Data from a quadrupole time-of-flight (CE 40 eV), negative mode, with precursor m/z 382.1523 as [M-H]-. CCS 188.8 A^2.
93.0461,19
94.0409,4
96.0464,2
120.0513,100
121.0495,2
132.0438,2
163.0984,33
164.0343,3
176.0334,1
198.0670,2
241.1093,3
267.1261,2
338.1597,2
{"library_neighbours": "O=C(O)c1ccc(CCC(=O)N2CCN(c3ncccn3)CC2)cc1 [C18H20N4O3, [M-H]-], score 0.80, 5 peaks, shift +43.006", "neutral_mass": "383.1594", "candidate_formulas": "C10H23FN9O4P (+0.3 ppm), C19H21N5O4 (+0.6 ppm), C11H25N7O6S (+2.3 ppm), C17H20F3N5O2 (+7.0 ppm), C17H31Cl2NO4 (-9.0 ppm); 83 CHNOPSFCl formulas within 10 ppm", "formula": "C19H21N5O4", "smiles": "O=C(O)c1cccc(C(=O)NCCC(=O)N2CCN(c3ncccn3)CC2)c1"}
